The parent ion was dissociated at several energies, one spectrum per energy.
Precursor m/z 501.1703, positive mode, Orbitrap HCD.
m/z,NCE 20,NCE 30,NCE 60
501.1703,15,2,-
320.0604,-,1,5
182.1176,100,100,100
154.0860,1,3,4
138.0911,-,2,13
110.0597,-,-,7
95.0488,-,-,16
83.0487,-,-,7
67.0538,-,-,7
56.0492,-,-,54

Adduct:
[M+H]+
Peak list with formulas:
182.1176 C10H16NO2+; 138.0911 C8H12NO+; 95.0488 C6H7O+; 56.0492 C3H6N+
Elemental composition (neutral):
C25H26ClFN4O4
In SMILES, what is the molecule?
c12cc(OCCN3CC4(CC4)C4(C3)OCCO4)c(OC)cc1ncnc2Nc1ccc(F)c(Cl)c1
State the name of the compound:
Simotinib
